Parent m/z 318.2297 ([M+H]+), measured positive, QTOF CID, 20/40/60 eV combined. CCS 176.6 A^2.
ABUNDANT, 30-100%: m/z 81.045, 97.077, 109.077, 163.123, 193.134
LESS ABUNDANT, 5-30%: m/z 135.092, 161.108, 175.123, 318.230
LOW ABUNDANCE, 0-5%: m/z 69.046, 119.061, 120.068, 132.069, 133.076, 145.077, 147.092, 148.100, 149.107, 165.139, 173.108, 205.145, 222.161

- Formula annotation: C17H27N5O
- Canonical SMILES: CCn1cc(CNC(c2nccn2CC)C2CCOCC2)cn1
